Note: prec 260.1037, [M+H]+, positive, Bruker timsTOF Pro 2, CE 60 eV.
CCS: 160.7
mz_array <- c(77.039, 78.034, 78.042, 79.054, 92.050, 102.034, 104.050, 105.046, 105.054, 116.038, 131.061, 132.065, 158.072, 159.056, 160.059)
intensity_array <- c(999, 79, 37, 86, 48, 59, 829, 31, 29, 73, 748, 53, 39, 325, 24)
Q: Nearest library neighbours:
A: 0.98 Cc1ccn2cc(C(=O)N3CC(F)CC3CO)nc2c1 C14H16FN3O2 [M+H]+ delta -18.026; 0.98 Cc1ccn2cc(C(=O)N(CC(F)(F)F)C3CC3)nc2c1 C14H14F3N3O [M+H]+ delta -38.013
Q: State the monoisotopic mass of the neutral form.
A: 259.0957
Q: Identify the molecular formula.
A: C13H13N3O3
Q: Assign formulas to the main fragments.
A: 159.056 C9H7N2O+, 158.072 C9H8N3+, 131.061 C8H7N2+, 116.038 C7H4N2+, 102.034 C7H4N+
Q: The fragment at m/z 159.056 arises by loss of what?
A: C4H7NO2
Q: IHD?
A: 9
Q: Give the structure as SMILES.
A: Cc1ccn2cc(C(=O)NC3(C(=O)O)CC3)nc2c1
